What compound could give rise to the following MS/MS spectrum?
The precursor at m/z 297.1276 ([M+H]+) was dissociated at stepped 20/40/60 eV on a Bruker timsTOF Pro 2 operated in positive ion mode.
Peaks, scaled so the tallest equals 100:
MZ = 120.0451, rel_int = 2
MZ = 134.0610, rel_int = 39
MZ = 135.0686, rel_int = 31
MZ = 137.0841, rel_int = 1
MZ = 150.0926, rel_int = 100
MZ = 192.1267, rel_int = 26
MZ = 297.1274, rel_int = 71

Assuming [M+H]+, what neutral mass results? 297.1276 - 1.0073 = 296.1203 Da.
10 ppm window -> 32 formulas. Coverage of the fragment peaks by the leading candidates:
C14H18ClFN4 -0.3 ppm, 100%
C9H15F3N6O2 -1.8 ppm, 100%
C12H14F2N6O +2.1 ppm, 100%
C14H20N2O3S +2.9 ppm, 100%
In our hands C14H20N2O3S and C14H18ClFN4 covered the product ions equally; we went with C14H20N2O3S (+2.9 ppm, RDBE 6).
Here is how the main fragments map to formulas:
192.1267 C11H16N2O+, loss of C3H5O2S
150.0926 C9H12NO+, loss of C5H9NO2S
135.0686 C8H9NO+, loss of C6H12NO2S
134.0610 C8H8NO+, loss of C6H13NO2S
Correct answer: COc1ccccc1N1CCN(S(=O)(=O)C2CC2)CC1 with formula C14H20N2O3S
